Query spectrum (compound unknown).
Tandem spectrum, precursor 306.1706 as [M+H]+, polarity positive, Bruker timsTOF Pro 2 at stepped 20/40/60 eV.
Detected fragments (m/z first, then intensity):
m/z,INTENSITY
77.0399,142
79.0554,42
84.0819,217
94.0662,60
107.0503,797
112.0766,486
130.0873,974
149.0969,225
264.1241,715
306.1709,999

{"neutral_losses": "C3H6 (propene) to 264.1241", "formula": "C17H23NO4", "name": "1-{2-[3-(propan-2-yloxy)phenyl]acetyl}piperidine-4-carboxylic acid", "smiles": "CC(C)Oc1cccc(CC(=O)N2CCC(C(=O)O)CC2)c1"}
